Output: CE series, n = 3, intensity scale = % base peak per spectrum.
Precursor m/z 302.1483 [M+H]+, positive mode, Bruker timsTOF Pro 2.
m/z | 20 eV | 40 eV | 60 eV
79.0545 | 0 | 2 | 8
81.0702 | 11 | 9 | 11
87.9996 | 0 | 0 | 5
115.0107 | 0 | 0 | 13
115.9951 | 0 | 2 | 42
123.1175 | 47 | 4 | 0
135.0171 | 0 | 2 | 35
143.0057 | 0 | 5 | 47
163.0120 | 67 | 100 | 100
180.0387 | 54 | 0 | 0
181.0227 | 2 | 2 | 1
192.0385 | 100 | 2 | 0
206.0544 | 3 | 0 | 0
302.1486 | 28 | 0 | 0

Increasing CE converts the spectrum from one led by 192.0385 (C6H5F3N3O+) to one led by 163.0120 (C5H2F3N2O+).
What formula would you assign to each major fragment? 192.0385 C6H5F3N3O+, 180.0387 C5H5F3N3O+, 163.0120 C5H2F3N2O+, 143.0057 C5HF2N2O+, 135.0171 C4H2F3N2+, 123.1175 C9H15+, 115.0107 C4HF2N2+, 81.0702 C6H9+
From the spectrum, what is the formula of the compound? C14H18F3N3O
Candidate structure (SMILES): CC(C)C1N(C(=O)c2nc[nH]c2C(F)(F)F)CC12CCC2
